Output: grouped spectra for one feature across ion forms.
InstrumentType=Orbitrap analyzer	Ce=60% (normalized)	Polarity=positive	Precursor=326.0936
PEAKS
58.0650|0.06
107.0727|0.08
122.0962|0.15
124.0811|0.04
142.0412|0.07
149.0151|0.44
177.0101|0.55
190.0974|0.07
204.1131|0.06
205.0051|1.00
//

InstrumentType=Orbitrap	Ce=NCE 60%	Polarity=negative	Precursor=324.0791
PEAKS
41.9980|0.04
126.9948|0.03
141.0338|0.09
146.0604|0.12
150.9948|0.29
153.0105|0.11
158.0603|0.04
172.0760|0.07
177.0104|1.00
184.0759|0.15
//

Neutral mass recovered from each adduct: 325.0863 from 326.0936 as [M+H]+, 325.0864 from 324.0791 as [M-H]-.
Best-fit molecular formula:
C19H16ClNO2
What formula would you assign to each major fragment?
from the [M-H]- precursor, 184.0759 C12H10NO-; 177.0104 C10H6ClO-; 153.0105 C8H6ClO-; 150.9948 C8H4ClO-; 146.0604 C9H8NO-
Enter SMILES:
Cc1cccc(C)c1NC(=O)C1=Cc2cc(Cl)ccc2OC=C1
